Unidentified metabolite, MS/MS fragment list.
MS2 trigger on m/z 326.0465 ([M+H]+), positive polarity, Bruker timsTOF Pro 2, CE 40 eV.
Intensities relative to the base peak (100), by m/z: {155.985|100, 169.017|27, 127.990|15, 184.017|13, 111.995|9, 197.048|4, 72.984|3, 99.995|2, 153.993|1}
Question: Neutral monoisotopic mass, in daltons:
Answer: 325.0385
Question: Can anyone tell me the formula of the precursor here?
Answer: C14H14Cl2N3O2+
Question: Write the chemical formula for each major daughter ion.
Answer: 197.048 C9H10ClN2O+, 169.017 C7H6ClN2O+, 155.985 C6H3ClNO2+, 127.990 C5H3ClNO+, 111.995 C5H3ClN+
Question: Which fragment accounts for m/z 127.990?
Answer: C5H3ClNO+
Question: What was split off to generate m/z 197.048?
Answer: C5H4ClNO
Question: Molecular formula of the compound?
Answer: C14H13Cl2N3O2
Question: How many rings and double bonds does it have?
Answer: 9
Question: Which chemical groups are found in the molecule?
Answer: amide; pyridine; aryl chloride
Question: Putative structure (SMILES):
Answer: CCOc1ncc(C(=O)N(C)c2ccc(Cl)cn2)cc1Cl
Question: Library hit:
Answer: 5-chloro-N-(5-chloropyridin-2-yl)-6-ethoxy-N-methylpyridine-3-carboxamide
